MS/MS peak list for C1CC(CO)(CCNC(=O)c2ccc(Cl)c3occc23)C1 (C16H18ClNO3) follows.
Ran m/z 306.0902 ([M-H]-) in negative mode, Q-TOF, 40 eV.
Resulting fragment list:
MZ 278.060 INT 4 C14H13ClNO3-
MZ 270.113 INT 2 C16H16NO3-
MZ 194.002 INT 14 C9H5ClNO2-
MZ 150.996 INT 100 C8H4ClO-
MZ 126.092 INT 6 C7H12NO-
Ion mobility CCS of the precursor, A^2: 173.9
